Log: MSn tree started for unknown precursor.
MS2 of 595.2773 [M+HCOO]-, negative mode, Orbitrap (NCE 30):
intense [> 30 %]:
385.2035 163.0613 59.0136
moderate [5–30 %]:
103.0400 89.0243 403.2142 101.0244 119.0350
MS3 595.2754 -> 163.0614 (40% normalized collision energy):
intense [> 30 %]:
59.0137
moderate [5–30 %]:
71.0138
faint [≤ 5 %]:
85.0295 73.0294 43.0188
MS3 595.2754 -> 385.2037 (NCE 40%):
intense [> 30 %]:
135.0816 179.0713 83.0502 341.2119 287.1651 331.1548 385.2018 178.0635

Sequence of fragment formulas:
C30H43O12- -(C24H32O7)-> C6H11O5-
C30H43O12- -(C7H14O7)-> C23H29O5-
{"formula": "C29H42O10", "np_class": "Terpenoids; Steroids; Cardenolides", "smiles": "CC1OC(OC2CCC3(C=O)C4CCC5(C)C(C6=CC(=O)OC6)CCC5(O)C4CCC3(O)C2)C(O)C(O)C1O", "name": "Convallatoxin", "reported_from": "Convallaria majalis, Antiaris toxicaria, Streblus asper, Convallaria keiskei"}
